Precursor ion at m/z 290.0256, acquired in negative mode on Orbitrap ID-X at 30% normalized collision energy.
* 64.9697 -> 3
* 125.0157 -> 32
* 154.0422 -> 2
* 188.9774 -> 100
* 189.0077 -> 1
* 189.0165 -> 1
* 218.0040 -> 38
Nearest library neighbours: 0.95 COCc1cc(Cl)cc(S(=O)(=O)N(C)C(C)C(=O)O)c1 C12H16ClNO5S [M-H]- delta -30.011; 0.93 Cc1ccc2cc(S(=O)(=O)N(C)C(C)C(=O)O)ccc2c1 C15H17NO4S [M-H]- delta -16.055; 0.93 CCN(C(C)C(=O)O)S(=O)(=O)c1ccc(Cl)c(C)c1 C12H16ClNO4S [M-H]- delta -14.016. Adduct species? [M-H]-. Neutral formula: C11H14ClNO4S. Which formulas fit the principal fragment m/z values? 218.0040 C8H9ClNO2S-; 188.9774 C7H6ClO2S-; 125.0157 C7H6Cl-. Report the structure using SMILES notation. Cc1ccc(Cl)cc1S(=O)(=O)N(C)C(C)C(=O)O.
